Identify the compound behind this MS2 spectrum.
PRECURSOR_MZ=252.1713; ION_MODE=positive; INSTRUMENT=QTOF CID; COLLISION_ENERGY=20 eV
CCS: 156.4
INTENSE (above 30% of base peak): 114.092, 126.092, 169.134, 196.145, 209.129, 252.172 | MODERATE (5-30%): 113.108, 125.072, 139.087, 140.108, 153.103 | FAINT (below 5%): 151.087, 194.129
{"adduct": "[M+H]+", "formula": "C13H21N3O2", "smiles": "CCC(=O)N1CCCN(Cc2cc(C)on2)CC1"}
